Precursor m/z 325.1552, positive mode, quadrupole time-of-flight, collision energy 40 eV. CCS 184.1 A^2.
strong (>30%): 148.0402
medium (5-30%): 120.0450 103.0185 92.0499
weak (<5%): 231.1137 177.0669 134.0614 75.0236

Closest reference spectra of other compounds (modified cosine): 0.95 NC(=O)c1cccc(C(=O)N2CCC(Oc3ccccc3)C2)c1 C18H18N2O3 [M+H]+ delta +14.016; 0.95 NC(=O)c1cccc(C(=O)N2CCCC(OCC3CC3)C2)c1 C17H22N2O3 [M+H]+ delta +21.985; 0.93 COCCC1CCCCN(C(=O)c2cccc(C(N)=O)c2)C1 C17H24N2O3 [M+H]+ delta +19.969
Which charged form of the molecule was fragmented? [M+H]+
Mass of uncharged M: 324.1474
Which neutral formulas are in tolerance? C12H20N8OS (-0.5 ppm), C19H20N2O3 (+1.6 ppm), C7H20F4N8S (+3.5 ppm), C16H24N2O3S (-8.8 ppm); 42 CHNOPSFCl formulas within 10 ppm
Q: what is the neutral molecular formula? C19H20N2O3
Calculated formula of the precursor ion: C19H21N2O3+
Write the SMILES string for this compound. NC(=O)c1cccc(C(=O)N2CCC(Oc3ccccc3)CC2)c1
